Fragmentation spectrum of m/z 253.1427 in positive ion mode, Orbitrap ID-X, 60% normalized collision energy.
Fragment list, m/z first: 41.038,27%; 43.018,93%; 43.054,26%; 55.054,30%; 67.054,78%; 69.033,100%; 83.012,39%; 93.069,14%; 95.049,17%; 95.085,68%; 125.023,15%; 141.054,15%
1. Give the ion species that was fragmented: [M+H-H2O]+
2. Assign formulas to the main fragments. 95.085 C7H11+, 83.012 C4H3O2+, 69.033 C4H5O+, 67.054 C5H7+, 55.054 C4H7+, 43.054 C3H7+, 43.018 C2H3O+, 41.038 C3H5+
3. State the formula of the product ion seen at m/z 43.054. C3H7+
4. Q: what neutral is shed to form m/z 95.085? C7H10O4
5. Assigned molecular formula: C14H22O5
6. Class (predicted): Pyranones and derivatives
7. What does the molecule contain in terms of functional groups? phenol, alcohol
8. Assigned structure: Cc1c(O)cc(CC(O)C(C)C(O)C(C)C)oc1=O
